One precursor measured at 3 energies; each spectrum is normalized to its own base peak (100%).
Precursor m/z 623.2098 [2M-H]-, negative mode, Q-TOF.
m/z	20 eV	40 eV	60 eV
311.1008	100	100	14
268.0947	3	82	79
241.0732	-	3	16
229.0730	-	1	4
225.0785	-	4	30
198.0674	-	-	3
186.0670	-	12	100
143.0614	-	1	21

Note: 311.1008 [C13H11N8O2-] is the top peak at low CE, replaced by 186.0670 [C10H8N3O-] once the energy is high.
Question: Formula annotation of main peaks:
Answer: 311.1008 C13H11N8O2-; 268.0947 C12H10N7O-; 241.0732 C12H9N4O2-; 225.0785 C12H9N4O-; 186.0670 C10H8N3O-; 143.0614 C9H7N2-
Question: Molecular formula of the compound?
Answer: C13H12N8O2
Question: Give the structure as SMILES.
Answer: NC(=O)c1cc(C(=O)NCc2nnn[nH]2)nn1-c1ccccc1
